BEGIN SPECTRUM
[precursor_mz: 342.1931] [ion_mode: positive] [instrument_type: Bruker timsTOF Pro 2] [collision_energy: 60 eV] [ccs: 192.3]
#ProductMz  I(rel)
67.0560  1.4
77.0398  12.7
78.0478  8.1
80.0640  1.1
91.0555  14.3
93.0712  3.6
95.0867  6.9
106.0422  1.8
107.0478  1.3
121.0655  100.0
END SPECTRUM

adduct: [M+H]+
formula: C18H23N5O2
groups: methoxy; urea; benzene ring
smiles: COc1ccc(Cn2cnc(NC(=O)NC(C3CC3)C3CC3)n2)cc1
name: 3-(dicyclopropylmethyl)-1-{1-[(4-methoxyphenyl)methyl]-1H-1,2,4-triazol-3-yl}urea
